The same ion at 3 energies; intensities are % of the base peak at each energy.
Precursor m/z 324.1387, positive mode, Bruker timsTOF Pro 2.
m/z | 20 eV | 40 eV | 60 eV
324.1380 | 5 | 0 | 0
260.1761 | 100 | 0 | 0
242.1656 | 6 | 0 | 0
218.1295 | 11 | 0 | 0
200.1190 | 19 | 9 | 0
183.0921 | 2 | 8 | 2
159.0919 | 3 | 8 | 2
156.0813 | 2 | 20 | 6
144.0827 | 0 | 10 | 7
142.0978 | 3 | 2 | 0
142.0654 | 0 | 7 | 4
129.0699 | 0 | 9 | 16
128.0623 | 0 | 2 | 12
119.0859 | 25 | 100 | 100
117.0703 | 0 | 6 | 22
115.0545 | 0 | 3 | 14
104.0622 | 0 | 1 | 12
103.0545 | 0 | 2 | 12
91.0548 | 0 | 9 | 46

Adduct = [M+H]+
Fragments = 119.0859 C9H11+, 117.0703 C9H9+, 104.0622 C8H8+, 103.0545 C8H7+, 91.0548 C7H7+
Formula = C15H21N3O3S
Smiles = CCCn1c(CO)nnc1S(=O)(=O)Cc1c(C)cccc1C
